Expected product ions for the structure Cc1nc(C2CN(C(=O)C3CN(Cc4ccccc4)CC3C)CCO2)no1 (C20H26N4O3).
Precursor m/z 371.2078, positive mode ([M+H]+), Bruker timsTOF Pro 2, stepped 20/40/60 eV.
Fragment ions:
82.0659 2 C5H8N+
83.0500 3 C5H7O+
91.0552 62 C7H7+
110.0608 4 C6H8NO+
174.1285 3 C12H16N+
202.1234 35 C13H16NO+
371.2083 100 C20H27N4O3+
CCS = 190.2
